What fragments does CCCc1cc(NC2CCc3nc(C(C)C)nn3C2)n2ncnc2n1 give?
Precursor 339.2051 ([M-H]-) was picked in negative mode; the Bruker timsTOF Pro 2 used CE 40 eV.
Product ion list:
83.037; 22
134.074; 2
135.068; 6
161.084; 4
175.099; 2
176.094; 100
216.125; 2
339.206; 27
CCS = 195.5
